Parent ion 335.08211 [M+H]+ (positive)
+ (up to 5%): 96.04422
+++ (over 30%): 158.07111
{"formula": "C15H10N8S", "groups": "pyridine, imidazole", "smiles": "Cc1nc2ccccn2c1-c1nnc2sc(-c3cnccn3)nn12", "instrument": "Orbitrap ID-X", "collision_energy": "NCE 60%"}
